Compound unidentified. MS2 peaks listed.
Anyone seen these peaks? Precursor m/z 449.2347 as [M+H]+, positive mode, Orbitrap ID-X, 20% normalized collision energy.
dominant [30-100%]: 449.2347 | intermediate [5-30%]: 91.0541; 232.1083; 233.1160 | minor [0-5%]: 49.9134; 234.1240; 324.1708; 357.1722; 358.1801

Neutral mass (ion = [M+H]+): 449.2347 - 1.0073 = 448.2274 Da.
Of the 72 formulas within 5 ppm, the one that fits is C26H29FN4O2 (-0.1 ppm, RDBE 14).
Assigned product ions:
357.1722 C19H22FN4O2+, loss of toluene (C7H8)
324.1708 C19H22N3O2+, loss of C7H8FN
234.1240 C12H16N3O2+, loss of C14H14FN
233.1160 C12H15N3O2+, loss of C14H15FN
232.1083 C12H14N3O2+, loss of C14H16FN
91.0541 C7H7+, loss of C19H23FN4O2; benzyl/tropylium
Possible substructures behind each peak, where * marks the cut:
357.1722 *N1CCc2c(nc(C(C)C)n(CC(=O)NCc3ccc(F)cc3)c2=O)C1
324.1708 *C(=O)Cn1c(C(C)C)nc2c(c1=O)CCN(Cc1ccccc1)C2
234.1240 *C(=O)Cn1c(C(C)C)nc2c(c1=O)CCN(*)C2
233.1160 *C(=O)Cn1c(C(C)C)nc2c(c1=O)CCN(*)C2
Correct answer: CC(C)c1nc2c(c(=O)n1CC(=O)NCc1ccc(F)cc1)CCN(Cc1ccccc1)C2 with formula C26H29FN4O2
